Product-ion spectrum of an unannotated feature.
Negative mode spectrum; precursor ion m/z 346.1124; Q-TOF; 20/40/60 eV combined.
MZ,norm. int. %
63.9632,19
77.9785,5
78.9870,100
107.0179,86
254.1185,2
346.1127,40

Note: [M-H]- assumed; M = 346.1124 + 1.0073 = 347.1197 Da.
Candidates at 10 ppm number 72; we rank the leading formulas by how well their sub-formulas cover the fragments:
C11H21N7O2S2 -0.4 ppm, 100%
C18H21NO4S +1.6 ppm, 100%
C10H25N3O6S2 +3.5 ppm, 100%
No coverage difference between C18H21NO4S and C11H21N7O2S2 was observed; formula = C18H21NO4S (+1.6 ppm, RDBE 9).
Product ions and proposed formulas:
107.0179 C3H7O2S-, loss of C15H13NO2
78.9870 CH3O2S-, loss of C17H17NO2
77.9785 CH2O2S-, loss of C17H18NO2
63.9632 O2S-, loss of C18H20NO2
Matched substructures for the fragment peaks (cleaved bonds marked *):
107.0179 *CS(=O)(=O)CC
Match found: C18H21NO4S / CCS(=O)(=O)CC(=O)NC(C)c1ccc(Oc2ccccc2)cc1
